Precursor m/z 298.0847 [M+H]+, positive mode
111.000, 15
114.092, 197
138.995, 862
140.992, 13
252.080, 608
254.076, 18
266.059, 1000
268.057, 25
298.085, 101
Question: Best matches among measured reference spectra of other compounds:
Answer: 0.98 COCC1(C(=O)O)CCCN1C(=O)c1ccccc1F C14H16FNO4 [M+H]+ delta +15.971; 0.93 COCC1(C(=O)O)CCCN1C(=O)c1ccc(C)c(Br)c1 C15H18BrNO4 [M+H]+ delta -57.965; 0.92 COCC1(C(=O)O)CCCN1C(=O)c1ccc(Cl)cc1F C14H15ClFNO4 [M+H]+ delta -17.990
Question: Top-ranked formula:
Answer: C14H16ClNO4
Question: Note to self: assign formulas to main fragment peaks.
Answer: 266.059 C13H13ClNO3+; 252.080 C13H15ClNO2+; 138.995 C7H4ClO+; 114.092 C6H12NO+
Question: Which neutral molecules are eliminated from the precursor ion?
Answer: CH4O (methanol) to 266.059; CH2O2 (formic acid (or H2O + CO)) to 252.080
Question: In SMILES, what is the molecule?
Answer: COCC1(C(=O)O)CCCN1C(=O)c1ccccc1Cl
Question: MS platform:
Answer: Bruker timsTOF Pro 2
Question: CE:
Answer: 20 eV
Question: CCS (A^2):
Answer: 158.4
